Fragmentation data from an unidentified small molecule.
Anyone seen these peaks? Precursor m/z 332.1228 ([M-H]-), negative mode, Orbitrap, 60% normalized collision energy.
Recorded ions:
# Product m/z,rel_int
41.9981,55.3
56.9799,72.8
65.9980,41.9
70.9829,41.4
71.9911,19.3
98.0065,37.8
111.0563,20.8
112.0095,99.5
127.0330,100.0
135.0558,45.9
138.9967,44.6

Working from [M-H]-: M = 332.1228 + 1.0073 = 333.1301 Da.
Formula: C17H20FN3OS, -3.1 ppm, RDBE 9 (one of 27 candidates at 5 ppm).
Working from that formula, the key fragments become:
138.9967 C5H3N2OS-, loss of C12H16FN
127.0330 C5H7N2S-, loss of C12H12FNO
112.0095 C4H4N2S-, loss of C13H15FNO
98.0065 C4H4NS-, loss of C13H15FN2O
41.9981 CNO-, loss of C16H19FN2S; cyanate
Which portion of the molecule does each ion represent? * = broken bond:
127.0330 *c1c(C)nsc1NC
98.0065 *c1snc(C)c1*
Formula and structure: C17H20FN3OS; CNc1snc(C)c1C(=O)N1CCC(Cc2ccc(F)cc2)C1
